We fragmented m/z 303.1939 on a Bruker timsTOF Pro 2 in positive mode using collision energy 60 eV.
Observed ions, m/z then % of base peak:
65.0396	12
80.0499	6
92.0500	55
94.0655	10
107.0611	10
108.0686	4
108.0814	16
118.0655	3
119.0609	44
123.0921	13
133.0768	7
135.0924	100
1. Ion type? [M+H]+
2. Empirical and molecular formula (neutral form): C15H22N6O
3. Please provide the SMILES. CN(C)c1ccncc1CNCC1CCC(c2ncn[nH]2)O1
